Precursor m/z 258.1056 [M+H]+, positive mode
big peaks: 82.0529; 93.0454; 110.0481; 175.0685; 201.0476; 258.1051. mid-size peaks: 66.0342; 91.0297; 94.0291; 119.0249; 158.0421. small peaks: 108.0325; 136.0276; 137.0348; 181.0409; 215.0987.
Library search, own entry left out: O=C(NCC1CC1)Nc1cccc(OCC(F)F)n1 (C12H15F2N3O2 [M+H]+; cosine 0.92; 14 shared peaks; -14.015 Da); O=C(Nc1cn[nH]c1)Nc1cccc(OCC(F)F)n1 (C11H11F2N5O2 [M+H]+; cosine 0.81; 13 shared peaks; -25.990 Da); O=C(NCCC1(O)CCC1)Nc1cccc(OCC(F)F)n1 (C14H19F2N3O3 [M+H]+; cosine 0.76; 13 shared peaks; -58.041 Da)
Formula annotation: C11H13F2N3O2
Structure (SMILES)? C=CCNC(=O)Nc1cccc(OCC(F)F)n1
Instrument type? Bruker timsTOF Pro 2
Which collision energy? 20/40/60 eV combined
CCS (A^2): 154.9
